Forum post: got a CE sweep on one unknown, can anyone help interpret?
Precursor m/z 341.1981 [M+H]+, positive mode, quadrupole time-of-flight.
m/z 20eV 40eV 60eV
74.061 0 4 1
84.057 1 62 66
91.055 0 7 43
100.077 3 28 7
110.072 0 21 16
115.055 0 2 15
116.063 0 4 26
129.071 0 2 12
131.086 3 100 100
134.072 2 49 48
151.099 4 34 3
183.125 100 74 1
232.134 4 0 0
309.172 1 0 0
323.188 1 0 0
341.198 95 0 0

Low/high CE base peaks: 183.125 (C8H15N4O+) / 131.086 (C10H11+).
Q: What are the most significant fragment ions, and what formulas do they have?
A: 183.125 C8H15N4O+, 151.099 C7H11N4+, 134.072 C7H8N3+, 131.086 C10H11+, 129.071 C10H9+, 116.063 C9H8+, 115.055 C9H7+, 110.072 C5H8N3+
Q: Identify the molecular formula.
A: C19H24N4O2
Q: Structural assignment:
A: O=C(Cc1ccc2c(c1)CCC2)N1CC(OC)CC1c1nc(C)n[nH]1
